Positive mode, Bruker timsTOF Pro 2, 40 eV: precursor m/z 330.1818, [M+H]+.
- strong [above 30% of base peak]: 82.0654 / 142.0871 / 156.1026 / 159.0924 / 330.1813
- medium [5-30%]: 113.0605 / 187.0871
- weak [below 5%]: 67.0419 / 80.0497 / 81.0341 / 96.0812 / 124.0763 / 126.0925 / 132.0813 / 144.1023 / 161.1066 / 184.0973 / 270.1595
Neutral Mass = 329.1739
Fragments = 159.0924 C10H11N2+; 156.1026 C8H14NO2+; 82.0654 C5H8N+
Formula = C18H23N3O3
Rdbe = 9
Groups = ester; amide; methoxy; benzene ring; piperidine; imidazole
Smiles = COC(=O)C1CCN(C(=O)Cn2cnc3cc(C)c(C)cc32)CC1
